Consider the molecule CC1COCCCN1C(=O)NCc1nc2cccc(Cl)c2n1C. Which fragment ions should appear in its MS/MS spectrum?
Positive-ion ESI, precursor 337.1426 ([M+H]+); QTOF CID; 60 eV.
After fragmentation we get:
MINOR (up to 5%) | 126.011 164.014 137.003 163.006 [C8H4ClN2+]
MODERATE (5 to 30%) | 116.050 [C8H6N+] 143.061 [C9H7N2+] 144.068 [C9H8N2+]
MAJOR (over 30%) | 179.037 [C9H8ClN2+]
Ion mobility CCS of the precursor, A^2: 180.0
